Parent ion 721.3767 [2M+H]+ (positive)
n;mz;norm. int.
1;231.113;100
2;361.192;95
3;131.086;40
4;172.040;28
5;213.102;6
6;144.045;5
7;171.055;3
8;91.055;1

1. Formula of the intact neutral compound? C23H24N2O2
2. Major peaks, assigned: 361.192 C23H25N2O2+; 231.113 C13H15N2O2+; 131.086 C10H11+
3. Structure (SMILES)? CCCN(C(=O)c1cc2ccccc2c(=O)[nH]1)C1CCc2ccccc2C1
4. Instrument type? Bruker timsTOF Pro 2
5. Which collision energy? 20/40/60 eV combined
6. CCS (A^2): 280.9
